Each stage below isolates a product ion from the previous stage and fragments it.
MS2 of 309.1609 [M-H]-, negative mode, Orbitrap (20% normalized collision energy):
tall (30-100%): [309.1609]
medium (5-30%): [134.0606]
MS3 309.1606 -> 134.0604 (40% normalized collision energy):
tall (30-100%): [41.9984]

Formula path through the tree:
C19H21N2O2- -(C11H13NO)-> C8H8NO-
{"formula": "C19H22N2O2", "smiles": "Cc1ccccc1C(=O)NCC(C)NC(=O)c1ccccc1C"}
